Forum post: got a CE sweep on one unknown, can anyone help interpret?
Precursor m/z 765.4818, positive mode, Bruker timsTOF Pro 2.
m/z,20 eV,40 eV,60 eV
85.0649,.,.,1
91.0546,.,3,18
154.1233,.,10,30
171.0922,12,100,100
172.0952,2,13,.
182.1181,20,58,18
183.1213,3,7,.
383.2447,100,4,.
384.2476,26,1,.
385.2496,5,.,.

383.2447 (C22H31N4O2+) rules the low-energy spectrum, and 171.0922 (C11H11N2+) rules the high-energy one.
1. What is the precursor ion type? [2M+H]+
2. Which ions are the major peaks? 383.2447 C22H31N4O2+, 182.1181 C10H16NO2+, 171.0922 C11H11N2+, 154.1233 C9H16NO+, 91.0546 C7H7+
3. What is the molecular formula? C22H30N4O2
4. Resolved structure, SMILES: CN(Cc1cnn(Cc2ccccc2)c1)C(=O)C1CCCN1C(=O)C(C)(C)C
5. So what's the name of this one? N-[(1-benzyl-1H-pyrazol-4-yl)methyl]-1-(2,2-dimethylpropanoyl)-N-methylpyrrolidine-2-carboxamide
